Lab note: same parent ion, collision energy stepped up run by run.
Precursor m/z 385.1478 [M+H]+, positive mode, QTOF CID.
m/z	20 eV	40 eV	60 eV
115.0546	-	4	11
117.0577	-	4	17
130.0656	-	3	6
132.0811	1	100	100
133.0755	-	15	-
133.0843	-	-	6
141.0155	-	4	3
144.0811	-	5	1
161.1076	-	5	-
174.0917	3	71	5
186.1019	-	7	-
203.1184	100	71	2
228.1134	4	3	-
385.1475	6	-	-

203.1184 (C12H15N2O+) rules the low-energy spectrum, and 132.0811 (C9H10N+) rules the high-energy one.
formula: C20H18F2N4O2
smiles: CC(=O)Nc1cccc2c1CCN(Cc1noc(-c3ccc(F)cc3F)n1)C2
